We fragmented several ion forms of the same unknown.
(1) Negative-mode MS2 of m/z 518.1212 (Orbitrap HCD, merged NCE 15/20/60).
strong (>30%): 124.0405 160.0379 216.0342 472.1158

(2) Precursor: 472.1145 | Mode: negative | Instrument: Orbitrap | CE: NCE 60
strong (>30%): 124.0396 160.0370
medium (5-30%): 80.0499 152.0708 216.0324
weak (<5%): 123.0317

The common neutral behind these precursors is 473.1230 from 518.1212 as [M+HCOO]-; 473.1218 from 472.1145 as [M-H]-.
1. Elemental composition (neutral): C20H22F3N3O5S
2. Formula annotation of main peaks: from the [M+HCOO]- precursor, 472.1158 C20H21F3N3O5S-, 216.0342 C8H10NO4S-, 160.0379 C7H5F3N-, 124.0405 C6H6NO2-
3. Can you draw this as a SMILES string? CCOC(=O)c1cc(S(=O)(=O)N2CCCC2C(=O)Nc2cccc(C(F)(F)F)c2)cn1C
4. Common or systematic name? ETHYL 1-METHYL-4-[(2-{[3-(TRIFLUOROMETHYL)PHENYL]CARBAMOYL}PYRROLIDIN-1-YL)SULFONYL]-1H-PYRROLE-2-CARBOXYLATE
